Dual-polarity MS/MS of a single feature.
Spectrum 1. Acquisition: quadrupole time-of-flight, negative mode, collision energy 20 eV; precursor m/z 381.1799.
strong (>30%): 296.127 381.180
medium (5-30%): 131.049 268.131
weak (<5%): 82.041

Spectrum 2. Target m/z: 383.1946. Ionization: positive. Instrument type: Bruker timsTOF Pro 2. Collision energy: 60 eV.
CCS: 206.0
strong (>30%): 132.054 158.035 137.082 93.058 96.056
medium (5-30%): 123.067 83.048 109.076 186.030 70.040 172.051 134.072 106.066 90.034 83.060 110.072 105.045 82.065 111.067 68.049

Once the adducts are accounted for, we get 382.1872 from 381.1799 as [M-H]-, 382.1873 from 383.1946 as [M+H]+.
Provide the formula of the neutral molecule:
C18H22N8O2
Fragment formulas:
from the [M+H]+ precursor, 158.035 C8H4N3O+; 137.082 C6H9N4+; 132.054 C7H6N3+; 96.056 C4H6N3+; 93.058 C6H7N+
Structure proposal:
CC(C)NC(=O)Nc1ccc(-c2noc(C3Cn4cnnc4CN3C)n2)cc1
